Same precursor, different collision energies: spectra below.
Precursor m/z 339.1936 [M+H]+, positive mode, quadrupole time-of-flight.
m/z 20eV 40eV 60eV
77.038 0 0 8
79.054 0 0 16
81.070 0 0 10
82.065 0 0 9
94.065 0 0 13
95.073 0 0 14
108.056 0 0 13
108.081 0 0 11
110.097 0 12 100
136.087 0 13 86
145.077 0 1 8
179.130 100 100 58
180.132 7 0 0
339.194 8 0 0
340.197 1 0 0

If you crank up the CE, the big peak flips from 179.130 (C9H15N4+) to 110.097 (C7H12N+).
Major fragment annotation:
179.130 C9H15N4+, 136.087 C7H10N3+, 110.097 C7H12N+, 108.081 C7H10N+, 108.056 C5H6N3+, 95.073 C6H9N+, 94.065 C6H8N+, 81.070 C6H9+
Candidate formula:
C18H22N6O
Which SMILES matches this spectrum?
Cc1cccc(-c2noc(CN3CCCC(Cn4cncn4)C3)n2)c1
